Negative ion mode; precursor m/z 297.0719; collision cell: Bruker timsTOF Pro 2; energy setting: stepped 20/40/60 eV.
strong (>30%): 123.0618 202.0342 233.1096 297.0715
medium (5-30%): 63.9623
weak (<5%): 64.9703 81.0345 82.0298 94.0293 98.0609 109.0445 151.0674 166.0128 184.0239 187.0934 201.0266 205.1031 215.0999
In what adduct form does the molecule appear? [M-H]-. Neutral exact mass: 298.0787. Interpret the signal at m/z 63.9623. O2S-. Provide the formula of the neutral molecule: C13H15FN2O3S. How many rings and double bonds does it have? 7. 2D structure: N(Cc1ccc(F)c(C)c1)S(=O)(=O)Cc1nocc1C.
